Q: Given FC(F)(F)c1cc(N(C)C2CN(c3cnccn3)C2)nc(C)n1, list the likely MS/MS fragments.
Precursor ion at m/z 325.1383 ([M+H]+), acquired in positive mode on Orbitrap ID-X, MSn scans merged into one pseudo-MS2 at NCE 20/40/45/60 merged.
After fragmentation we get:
(52.018;15) C3H2N+
(53.039;8) C4H5+
(80.049;9)
(97.040;8)
(107.060;25) C6H7N2+
(134.071;100) C7H8N3+
(157.057;15) C7H7F2N2+
(175.068;8)
(177.063;47)
(218.090;32) C9H11F3N3+
(230.090;38) C10H11F3N3+
(325.139;70) C14H16F3N6+
